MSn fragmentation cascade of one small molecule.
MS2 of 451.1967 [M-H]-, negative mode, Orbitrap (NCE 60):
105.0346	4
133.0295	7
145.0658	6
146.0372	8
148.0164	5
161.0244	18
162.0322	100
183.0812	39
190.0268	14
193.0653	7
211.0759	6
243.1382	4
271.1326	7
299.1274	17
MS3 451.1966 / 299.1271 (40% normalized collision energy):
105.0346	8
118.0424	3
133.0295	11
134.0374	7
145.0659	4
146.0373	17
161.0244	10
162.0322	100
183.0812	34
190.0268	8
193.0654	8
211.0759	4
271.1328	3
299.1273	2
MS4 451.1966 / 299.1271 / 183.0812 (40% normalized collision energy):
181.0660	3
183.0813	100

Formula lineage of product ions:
C23H31O9-, minus C5H12O5 gives C18H19O4-
Question: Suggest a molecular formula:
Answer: C23H32O9
Question: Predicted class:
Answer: Organooxygen compounds / Carbohydrates and carbohydrate conjugates
Question: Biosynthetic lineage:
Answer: Polyketides; Aromatic polyketides
Question: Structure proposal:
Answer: CCCC=CC=CCCc1cc(O)c(C2OC(CO)C(O)C(O)C2O)c(O)c1C(=O)OC
Question: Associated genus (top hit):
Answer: Aspergillus
